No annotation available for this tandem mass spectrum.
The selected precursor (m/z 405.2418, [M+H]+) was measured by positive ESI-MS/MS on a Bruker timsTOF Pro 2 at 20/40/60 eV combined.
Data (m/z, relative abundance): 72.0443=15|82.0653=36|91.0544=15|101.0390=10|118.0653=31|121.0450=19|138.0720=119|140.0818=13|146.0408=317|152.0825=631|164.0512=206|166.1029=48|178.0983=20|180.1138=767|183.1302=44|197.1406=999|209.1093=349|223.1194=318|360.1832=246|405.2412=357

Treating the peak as [M+H]+ leaves a neutral of 405.2418 - 1.0073 = 404.2345 Da.
Considering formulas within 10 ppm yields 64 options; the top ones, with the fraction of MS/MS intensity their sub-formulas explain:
C17H30F2N6O3 -0.5 ppm, 87%
C20H29FN6O2 +2.3 ppm, 100%
C15H30ClFN10 +4.4 ppm, 87%
Top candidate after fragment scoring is C20H29FN6O2 at +2.3 ppm with RDBE 9.
Fragment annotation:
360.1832 C18H23FN5O2+, loss of dimethylamine or ethylamine (C2H7N)
223.1194 C10H15N4O2+, loss of C10H15FN2
209.1093 C11H14FN2O+, loss of C9H16N4O
183.1302 C10H16FN2+, loss of C10H14N4O2
166.1029 C10H13FN+, loss of C10H17N5O2
164.0512 C9H7FNO+, loss of C11H23N5O
146.0408 C9H5FN+, loss of C11H25N5O2
138.0720 C8H9FN+, loss of C12H21N5O2
118.0653 C8H8N+, loss of C12H22FN5O2
Structure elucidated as CN(C)C(CNC(=O)NCCCn1nc2n(c1=O)CCCC2)c1cccc(F)c1; its formula is C20H29FN6O2.
